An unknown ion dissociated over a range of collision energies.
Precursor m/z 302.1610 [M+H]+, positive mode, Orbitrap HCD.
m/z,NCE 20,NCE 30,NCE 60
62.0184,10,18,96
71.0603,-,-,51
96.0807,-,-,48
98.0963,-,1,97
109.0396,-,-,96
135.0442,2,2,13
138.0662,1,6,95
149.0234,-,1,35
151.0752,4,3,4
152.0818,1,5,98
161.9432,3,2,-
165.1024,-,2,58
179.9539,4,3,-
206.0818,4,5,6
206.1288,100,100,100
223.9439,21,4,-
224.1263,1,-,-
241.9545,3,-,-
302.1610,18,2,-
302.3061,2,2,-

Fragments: 206.1288 C11H16N3O+; 165.1024 C9H13N2O+; 152.0818 C7H10N3O+; 138.0662 C6H8N3O+; 109.0396 C5H5N2O+; 98.0963 C6H12N+; 96.0807 C6H10N+
Formula: C15H19N5O2
Smiles: c1nccnc1OCC1CCN(c2cc(=O)n(C)cn2)CC1
